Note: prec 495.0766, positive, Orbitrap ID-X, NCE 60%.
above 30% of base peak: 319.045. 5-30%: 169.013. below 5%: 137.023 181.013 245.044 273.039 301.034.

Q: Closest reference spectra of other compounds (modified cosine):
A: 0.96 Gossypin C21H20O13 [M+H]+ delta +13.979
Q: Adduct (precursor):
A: [M+H]+
Q: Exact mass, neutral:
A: 494.0697
Q: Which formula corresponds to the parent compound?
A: C21H18O14
Q: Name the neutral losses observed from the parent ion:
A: C6H8O6 (an anhydro-hexuronic acid) to 319.045
Q: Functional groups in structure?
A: carboxylic acid; phenol; alcohol; glycoside; benzene ring
Q: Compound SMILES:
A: O=C(O)C1OC(Oc2c(O)cc(O)c3c(=O)c(O)c(-c4ccc(O)c(O)c4)oc23)C(O)C(O)C1O
Q: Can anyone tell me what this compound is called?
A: Hibifolin
